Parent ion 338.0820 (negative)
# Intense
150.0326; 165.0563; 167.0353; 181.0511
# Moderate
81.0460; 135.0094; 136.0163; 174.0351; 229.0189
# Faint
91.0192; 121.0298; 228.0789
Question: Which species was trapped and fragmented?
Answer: [M-H]-
Question: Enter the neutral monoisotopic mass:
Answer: 339.0889
Question: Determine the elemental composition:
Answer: C14H17N3O5S
Question: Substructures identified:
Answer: ester; methoxy; sulfonamide; benzene ring; pyrazole
Question: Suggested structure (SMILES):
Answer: COC(=O)c1ccc(S(=O)(=O)NCc2ccnn2C)cc1OC
Question: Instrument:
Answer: Bruker timsTOF Pro 2
Question: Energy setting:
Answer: 40 eV
Question: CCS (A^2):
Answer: 179.9
